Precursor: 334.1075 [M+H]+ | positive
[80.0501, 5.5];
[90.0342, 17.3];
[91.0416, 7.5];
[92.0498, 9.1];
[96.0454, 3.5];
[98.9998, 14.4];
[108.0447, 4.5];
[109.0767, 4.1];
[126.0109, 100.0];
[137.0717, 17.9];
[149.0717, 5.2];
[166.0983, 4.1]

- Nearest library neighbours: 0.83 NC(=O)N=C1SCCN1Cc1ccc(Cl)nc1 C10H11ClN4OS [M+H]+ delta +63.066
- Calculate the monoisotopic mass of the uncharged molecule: 333.0993
- Which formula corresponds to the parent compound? C15H16ClN5O2
- Structural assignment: C(=O)(NCc1ccc(Cl)cn1)N1CCc2c(ncn(C)c2=O)C1
- Which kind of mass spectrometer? Bruker timsTOF Pro 2
- Energy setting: 60 eV
- CCS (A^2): 181.4
